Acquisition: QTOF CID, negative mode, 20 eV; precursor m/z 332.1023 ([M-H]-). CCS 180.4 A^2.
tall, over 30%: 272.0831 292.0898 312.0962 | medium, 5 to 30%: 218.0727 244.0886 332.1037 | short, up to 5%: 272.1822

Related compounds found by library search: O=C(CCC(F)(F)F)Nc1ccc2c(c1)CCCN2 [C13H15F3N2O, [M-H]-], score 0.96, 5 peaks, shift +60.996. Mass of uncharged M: 333.1089. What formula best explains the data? C17H14F3N3O. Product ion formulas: 312.0962 C17H12F2N3O-; 292.0898 C17H11FN3O-; 272.0831 C17H10N3O-; 244.0886 C16H10N3-; 218.0727 C14H8N3-. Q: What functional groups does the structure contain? amide; benzene ring; pyrazole; trifluoromethyl. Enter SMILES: O=C(CCC(F)(F)F)Nc1ccc(-n2ncc3ccccc32)cc1.
